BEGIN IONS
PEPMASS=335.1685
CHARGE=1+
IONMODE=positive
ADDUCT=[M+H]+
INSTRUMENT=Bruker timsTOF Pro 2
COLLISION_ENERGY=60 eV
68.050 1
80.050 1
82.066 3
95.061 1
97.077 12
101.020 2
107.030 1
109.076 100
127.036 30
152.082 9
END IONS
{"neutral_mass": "334.1605", "precursor_ion": "C17H21F2N4O+", "fragments": "127.036 C7H5F2+, 109.076 C6H9N2+, 97.077 C5H9N2+", "formula": "C17H20F2N4O", "rdbe": "9", "groups": "urea; benzene ring; pyrazole; aryl fluoride", "name": "1-cyclopropyl-1-[(2,4-difluorophenyl)methyl]-3-[(1,5-dimethyl-1H-pyrazol-4-yl)methyl]urea", "smiles": "Cc1c(CNC(=O)N(Cc2ccc(F)cc2F)C2CC2)cnn1C"}
